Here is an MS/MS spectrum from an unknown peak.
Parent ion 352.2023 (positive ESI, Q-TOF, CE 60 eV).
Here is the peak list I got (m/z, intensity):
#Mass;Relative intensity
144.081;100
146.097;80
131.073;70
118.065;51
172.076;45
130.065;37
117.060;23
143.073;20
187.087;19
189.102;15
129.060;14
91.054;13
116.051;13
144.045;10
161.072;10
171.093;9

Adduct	[M+H]+
Neutral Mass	351.1947
Precursor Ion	C21H26N3O2+
Fragments	187.087 C11H11N2O+; 172.076 C11H10NO+; 146.097 C10H12N+; 144.081 C10H10N+; 143.073 C10H9N+; 131.073 C9H9N+; 130.065 C9H8N+; 118.065 C8H8N+
Diagnostic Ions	91.054 = benzyl/tropylium
Formula	C21H25N3O2
Groups	amide; aniline nitrogen; benzene ring
Smiles	C(=O)(NC(C)C)c1cccc2c1CCCN2CC(=O)Nc1ccccc1
